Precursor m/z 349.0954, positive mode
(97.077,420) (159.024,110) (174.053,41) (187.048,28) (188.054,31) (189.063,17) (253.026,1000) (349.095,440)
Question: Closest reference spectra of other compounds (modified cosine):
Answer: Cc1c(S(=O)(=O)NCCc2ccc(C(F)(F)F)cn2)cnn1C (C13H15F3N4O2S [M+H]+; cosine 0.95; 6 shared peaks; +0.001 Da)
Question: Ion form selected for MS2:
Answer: [M+H]+
Question: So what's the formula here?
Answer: C13H15F3N4O2S
Question: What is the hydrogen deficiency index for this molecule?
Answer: 7
Question: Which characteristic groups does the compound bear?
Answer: sulfonamide; pyridine; pyrazole; trifluoromethyl
Question: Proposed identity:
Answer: 1-ethyl-N-{2-[5-(trifluoromethyl)pyridin-2-yl]ethyl}-1H-pyrazole-4-sulfonamide
Question: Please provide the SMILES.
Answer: CCn1cc(S(=O)(=O)NCCc2ccc(C(F)(F)F)cn2)cn1
Question: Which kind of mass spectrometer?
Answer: Bruker timsTOF Pro 2
Question: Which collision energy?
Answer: 20 eV
